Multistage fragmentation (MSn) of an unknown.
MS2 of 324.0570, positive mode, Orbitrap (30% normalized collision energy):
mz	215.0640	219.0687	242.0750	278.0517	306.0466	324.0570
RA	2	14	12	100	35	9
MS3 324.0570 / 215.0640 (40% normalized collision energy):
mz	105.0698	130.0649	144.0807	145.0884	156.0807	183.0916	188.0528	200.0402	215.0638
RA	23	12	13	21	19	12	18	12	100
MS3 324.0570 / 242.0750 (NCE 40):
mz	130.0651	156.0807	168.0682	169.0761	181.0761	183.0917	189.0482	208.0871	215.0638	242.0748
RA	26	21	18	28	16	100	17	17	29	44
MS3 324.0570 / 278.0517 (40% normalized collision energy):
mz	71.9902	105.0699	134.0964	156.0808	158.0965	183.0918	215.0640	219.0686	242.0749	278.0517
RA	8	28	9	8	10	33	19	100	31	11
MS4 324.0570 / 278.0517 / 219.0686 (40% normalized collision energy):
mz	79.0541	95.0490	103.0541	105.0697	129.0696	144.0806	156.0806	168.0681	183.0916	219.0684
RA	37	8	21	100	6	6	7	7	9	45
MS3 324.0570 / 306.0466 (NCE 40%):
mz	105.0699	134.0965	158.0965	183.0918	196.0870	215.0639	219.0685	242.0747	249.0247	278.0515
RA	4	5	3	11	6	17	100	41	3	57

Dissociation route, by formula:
C14H15ClN3O2S+, minus C2H4ClNO2 gives C12H11N2S+
C14H15ClN3O2S+, minus CH3ClO2 gives C13H12N3S+
C14H15ClN3O2S+, minus CH2O2 gives C13H13ClN3S+, minus CHNS gives C12H12ClN2+
C14H15ClN3O2S+, minus H2O gives C14H13ClN3OS+
- In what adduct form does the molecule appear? [M+H]+
- Best-fit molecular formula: C14H14ClN3O2S
- Name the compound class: Organosulfur compounds > Thioethers > Aryl thioethers
- Identify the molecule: Pirinixic acid
- Structure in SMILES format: Cc1cccc(Nc2cc(Cl)nc(SCC(=O)O)n2)c1C
